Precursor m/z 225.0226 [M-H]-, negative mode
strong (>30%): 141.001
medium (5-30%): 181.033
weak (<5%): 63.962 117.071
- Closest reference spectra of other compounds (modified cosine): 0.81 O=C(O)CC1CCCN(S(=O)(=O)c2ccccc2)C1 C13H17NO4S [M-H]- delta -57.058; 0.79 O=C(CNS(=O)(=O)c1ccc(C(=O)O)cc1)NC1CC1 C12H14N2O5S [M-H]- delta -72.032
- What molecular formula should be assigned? C10H10O4S
- Resolved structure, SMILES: O=C(O)C1(S(=O)(=O)c2ccccc2)CC1
- MS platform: Orbitrap ID-X
- Energy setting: NCE 20
